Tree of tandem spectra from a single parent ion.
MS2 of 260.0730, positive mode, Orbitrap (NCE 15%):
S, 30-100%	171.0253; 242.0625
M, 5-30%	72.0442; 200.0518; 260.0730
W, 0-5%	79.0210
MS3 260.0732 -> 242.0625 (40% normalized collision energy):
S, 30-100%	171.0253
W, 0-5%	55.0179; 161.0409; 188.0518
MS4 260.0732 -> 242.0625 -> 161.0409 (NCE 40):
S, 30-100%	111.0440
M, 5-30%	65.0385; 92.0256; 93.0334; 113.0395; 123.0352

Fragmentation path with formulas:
C11H12F2NO4+ -(H2O)-> C11H10F2NO3+
1. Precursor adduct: [M+H]+
2. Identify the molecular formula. C11H11F2NO4
3. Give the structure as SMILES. c1ccc(C(=O)NCCC(=O)O)cc1OC(F)F
